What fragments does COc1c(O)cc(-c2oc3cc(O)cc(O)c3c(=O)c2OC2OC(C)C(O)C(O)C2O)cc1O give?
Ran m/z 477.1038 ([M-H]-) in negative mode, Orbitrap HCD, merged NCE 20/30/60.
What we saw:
Major:
331.0440 [C16H11O8-] 316.0205 [C15H8O8-] 315.0495 [C16H11O7-] 287.0184 [C14H7O7-] 273.0754 [C15H13O5-] 271.0236 [C14H7O6-] 167.0350 [C8H7O4-]
Moderate:
123.0452 [C7H7O2-]
